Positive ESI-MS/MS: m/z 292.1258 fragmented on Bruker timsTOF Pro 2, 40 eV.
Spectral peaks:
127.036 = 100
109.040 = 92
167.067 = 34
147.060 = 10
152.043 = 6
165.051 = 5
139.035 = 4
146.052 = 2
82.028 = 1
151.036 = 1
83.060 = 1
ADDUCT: [M+H]+
NEUTRAL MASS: 291.1183
PRECURSOR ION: C15H16F2N3O+
FRAGMENTS: 167.067 C10H9F2+, 127.036 C7H5F2+, 109.040 C5H5N2O+
FORMULA: C15H15F2N3O
RDBE: 9
GROUPS: amide, benzene ring, pyrazole, aryl fluoride
SMILES: Cn1cc(C(=O)NC(c2cc(F)ccc2F)C2CC2)cn1
